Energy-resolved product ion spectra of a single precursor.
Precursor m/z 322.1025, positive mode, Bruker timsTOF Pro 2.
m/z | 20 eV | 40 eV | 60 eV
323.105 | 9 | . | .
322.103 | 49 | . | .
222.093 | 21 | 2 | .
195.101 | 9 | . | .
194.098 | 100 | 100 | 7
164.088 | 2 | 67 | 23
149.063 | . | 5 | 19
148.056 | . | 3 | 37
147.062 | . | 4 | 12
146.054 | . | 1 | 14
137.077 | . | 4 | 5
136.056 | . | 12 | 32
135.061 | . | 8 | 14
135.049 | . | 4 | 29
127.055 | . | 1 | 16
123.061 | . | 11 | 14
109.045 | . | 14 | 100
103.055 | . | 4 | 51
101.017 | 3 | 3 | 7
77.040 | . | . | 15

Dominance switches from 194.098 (C11H13FNO+) to 109.045 (C7H6F+) across the collision energy range.
Precursor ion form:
[M+H]+
Can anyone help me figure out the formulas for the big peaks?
222.093 C12H13FNO2+; 194.098 C11H13FNO+; 164.088 C10H11FN+; 148.056 C9H7FN+; 147.062 C10H8F+; 146.054 C10H7F+; 136.056 C8H7FN+; 135.061 C9H8F+
Based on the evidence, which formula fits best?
C15H16FN3O2S
SMILES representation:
O=C(CN1CCOC(c2cccc(F)c2)C1)Nc1nccs1
